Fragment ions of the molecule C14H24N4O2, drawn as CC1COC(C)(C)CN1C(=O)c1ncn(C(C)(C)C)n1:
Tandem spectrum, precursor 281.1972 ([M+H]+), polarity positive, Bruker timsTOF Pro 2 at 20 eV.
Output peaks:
over 30%	225.136
5 to 30%	153.078, 156.103, 281.198
up to 5%	112.113, 167.094
CCS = 166.2
